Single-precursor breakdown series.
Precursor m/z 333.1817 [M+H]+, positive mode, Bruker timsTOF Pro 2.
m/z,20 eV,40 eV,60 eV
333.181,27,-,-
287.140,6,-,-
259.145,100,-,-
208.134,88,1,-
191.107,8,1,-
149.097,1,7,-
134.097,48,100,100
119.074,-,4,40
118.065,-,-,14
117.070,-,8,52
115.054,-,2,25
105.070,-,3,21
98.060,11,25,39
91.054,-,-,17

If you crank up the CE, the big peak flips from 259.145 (C15H19N2O2+) to 134.097 (C9H12N+).
Question: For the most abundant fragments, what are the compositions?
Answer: 259.145 C15H19N2O2+; 208.134 C12H18NO2+; 134.097 C9H12N+; 117.070 C9H9+; 115.054 C9H7+; 105.070 C8H9+; 98.060 C5H8NO+; 91.054 C7H7+
Question: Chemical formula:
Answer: C18H24N2O4
Question: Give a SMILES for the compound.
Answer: CCOC(=O)C(Cc1ccc(C)cc1)NC(=O)C1CCCC(=O)N1
Question: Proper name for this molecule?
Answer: ethyl 3-(4-methylphenyl)-2-{[(2R)-6-oxopiperidin-2-yl]formamido}propanoate
